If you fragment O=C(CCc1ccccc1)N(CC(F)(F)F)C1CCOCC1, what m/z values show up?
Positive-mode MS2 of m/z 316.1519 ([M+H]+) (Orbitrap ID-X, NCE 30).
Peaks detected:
43.0177 = 3 C2H3O+
57.0696 = 5 C4H9+
67.0539 = 10 C5H7+
85.0644 = 10 C5H9O+
91.0538 = 3 C7H7+
105.0695 = 100 C8H9+
133.0645 = 9 C9H9O+
184.0943 = 15 C7H13F3NO+
